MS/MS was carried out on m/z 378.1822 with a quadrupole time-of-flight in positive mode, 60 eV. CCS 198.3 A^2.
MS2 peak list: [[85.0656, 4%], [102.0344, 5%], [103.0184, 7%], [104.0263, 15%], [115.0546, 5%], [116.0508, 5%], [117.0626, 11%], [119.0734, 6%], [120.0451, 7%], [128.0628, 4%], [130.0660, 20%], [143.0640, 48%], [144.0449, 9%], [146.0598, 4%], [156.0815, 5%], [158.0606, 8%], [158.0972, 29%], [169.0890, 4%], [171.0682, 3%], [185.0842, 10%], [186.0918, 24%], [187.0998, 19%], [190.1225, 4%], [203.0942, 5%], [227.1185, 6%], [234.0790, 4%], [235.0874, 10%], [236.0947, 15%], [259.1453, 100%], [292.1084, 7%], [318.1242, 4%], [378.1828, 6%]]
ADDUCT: [M+H]+
FORMULA: C22H23N3O3
SMILES: COC1CCCN(C(=O)c2ccc(-n3c(C)nc4ccccc4c3=O)cc2)C1
NAME: 3-[4-(3-methoxypiperidine-1-carbonyl)phenyl]-2-methyl-3,4-dihydroquinazolin-4-one
